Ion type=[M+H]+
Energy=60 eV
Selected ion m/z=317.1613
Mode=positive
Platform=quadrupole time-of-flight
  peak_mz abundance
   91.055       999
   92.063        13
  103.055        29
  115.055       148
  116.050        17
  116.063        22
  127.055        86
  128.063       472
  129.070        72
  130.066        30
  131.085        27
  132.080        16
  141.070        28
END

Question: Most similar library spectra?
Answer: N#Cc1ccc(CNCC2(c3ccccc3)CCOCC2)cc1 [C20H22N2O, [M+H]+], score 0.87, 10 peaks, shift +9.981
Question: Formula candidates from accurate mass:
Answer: C16H20N4O3 (+1.5 ppm), C13H21FN4O4 (-2.1 ppm), C12H25FO8 (+2.1 ppm), C11H26FN2O5P (-7.3 ppm); 36 CHNOPSFCl formulas within 10 ppm
Question: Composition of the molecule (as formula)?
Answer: C16H20N4O3
Question: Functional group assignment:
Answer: alcohol, urea, benzene ring, pyrrolidine
Question: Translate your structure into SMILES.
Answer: Cc1nonc1CNC(=O)N1CCC(CO)(c2ccccc2)C1
